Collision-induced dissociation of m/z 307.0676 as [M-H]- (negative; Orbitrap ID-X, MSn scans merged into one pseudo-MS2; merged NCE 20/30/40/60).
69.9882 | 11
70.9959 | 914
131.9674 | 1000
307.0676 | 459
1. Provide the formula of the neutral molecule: C15H17ClN2OS
2. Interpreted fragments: 131.9674 C4H3ClNS-
3. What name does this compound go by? N-(4-tert-butylphenyl)-2-chloro-4-methyl-1,3-thiazole-5-carboxamide
4. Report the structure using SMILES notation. Cc1nc(Cl)sc1C(=O)Nc1ccc(C(C)(C)C)cc1
